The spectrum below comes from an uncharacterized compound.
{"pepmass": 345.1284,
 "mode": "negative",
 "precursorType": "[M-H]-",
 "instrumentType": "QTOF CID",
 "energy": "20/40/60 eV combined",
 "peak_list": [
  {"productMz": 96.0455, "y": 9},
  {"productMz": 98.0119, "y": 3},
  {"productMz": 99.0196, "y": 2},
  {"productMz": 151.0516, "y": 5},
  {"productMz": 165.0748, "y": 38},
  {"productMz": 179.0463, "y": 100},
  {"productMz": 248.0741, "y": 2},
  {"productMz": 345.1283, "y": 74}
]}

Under [M-H]-, neutral M equals 345.1284 + 1.0073 = 346.1357 Da.
Elemental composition C18H22N2O3S (+1.6 ppm, RDBE 9), picked from 79 formulas within 10 ppm.
Annotated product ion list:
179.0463 C8H7N2O3-, loss of C10H14S
165.0748 C10H13S-, loss of C8H8N2O3
151.0516 C7H7N2O2-, loss of C11H14OS
98.0119 C3H2N2O2-, loss of C15H19OS
96.0455 C5H6NO-, loss of C13H15NO2S
These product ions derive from O=C(CNC(=O)c1cc2c(s1)CCCCCC2)NCc1ccco1, molecular formula C18H22N2O3S.
